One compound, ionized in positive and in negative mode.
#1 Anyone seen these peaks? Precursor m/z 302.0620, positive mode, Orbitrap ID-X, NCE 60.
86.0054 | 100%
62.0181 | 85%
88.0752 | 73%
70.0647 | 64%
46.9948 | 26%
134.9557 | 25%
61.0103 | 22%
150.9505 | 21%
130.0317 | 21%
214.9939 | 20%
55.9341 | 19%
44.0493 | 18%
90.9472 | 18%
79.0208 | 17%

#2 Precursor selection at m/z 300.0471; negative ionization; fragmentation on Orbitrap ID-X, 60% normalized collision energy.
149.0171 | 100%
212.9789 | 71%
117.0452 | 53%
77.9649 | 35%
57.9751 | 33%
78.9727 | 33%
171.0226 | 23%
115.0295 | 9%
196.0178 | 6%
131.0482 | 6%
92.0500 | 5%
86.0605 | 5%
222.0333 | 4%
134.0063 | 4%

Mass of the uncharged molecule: 301.0547 from 302.0620 as [M+H]+, 301.0544 from 300.0471 as [M-H]-.
{"formula": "C11H15N3O3S2", "fragments": "from the [M+H]+ precursor, 130.0317 C5H8NOS+, 88.0752 C4H10NO+, 86.0054 C3H4NS+, 70.0647 C4H8N+, 46.9948 CH3S+", "smiles": "C1CN(C(=S)Nc2ccc(S(N)(=O)=O)cc2)CCO1"}
